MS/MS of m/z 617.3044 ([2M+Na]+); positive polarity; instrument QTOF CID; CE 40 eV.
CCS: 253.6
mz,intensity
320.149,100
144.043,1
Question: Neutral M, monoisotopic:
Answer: 297.1590
Question: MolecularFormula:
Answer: C16H19N5O
Question: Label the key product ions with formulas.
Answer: 320.149 C16H19N5NaO+
Question: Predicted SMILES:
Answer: C=CCn1nnc(C2(NC(=O)c3ccccc3)CCCC2)n1
